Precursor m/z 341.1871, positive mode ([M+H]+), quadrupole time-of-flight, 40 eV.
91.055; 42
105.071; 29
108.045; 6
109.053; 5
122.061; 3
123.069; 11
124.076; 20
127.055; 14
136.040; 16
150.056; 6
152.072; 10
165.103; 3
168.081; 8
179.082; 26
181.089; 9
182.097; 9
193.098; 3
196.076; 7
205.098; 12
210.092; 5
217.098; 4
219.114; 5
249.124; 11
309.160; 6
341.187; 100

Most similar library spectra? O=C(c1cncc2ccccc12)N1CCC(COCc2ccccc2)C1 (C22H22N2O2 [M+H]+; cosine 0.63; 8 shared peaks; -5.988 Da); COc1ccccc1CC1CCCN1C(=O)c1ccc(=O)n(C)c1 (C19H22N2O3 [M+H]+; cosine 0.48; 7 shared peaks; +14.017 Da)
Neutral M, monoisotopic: 340.1787
What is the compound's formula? C20H24N2O3
Write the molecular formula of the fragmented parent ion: C20H25N2O3+
Are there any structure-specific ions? 91.055 = benzyl/tropylium
Best-matching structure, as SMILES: c1(C(=O)N2CCC(COCc3ccccc3)C2)cc(C)nc(OC)c1
